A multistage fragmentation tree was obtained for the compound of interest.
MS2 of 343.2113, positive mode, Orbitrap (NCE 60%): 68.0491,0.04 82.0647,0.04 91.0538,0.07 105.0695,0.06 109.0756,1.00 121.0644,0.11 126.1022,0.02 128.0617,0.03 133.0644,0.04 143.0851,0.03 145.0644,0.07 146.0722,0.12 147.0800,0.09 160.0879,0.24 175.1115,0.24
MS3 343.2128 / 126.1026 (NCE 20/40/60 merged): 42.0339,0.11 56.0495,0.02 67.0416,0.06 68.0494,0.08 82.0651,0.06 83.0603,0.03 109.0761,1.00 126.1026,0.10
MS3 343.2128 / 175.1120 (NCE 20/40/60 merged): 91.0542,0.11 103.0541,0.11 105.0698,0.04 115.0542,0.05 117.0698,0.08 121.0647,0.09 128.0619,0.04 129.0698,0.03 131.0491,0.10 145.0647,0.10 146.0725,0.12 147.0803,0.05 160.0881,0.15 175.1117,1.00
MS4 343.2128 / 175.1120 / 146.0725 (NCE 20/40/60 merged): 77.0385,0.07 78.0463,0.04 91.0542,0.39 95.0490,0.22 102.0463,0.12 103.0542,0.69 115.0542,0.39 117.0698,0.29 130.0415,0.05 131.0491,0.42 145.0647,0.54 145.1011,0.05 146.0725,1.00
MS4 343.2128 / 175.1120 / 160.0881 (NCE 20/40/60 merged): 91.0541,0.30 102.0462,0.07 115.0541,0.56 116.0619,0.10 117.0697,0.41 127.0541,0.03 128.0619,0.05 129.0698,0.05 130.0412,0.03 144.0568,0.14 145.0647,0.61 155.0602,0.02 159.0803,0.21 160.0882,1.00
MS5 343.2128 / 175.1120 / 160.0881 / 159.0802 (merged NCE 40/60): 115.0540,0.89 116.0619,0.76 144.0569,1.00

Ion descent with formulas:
C19H27N4O2+, minus C13H15NO2 gives C6H12N3+
C19H27N4O2+, minus C7H12N4O gives C12H15O+, minus C2H5 gives C10H10O+
C19H27N4O2+, minus C7H12N4O gives C12H15O+, minus CH3 gives C11H12O+, minus H gives C11H11O+
{"adduct": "[M+H]+", "formula": "C19H26N4O2", "smiles": "COc1cccc2c1CCCC(NC(=O)NCCc1cnn(C)c1)C2", "name": "1-{1-methoxy-6,7,8,9-tetrahydro-5H-benzo[7]annulen-6-yl}-3-[2-(1-methyl-1H-pyrazol-4-yl)ethyl]urea"}
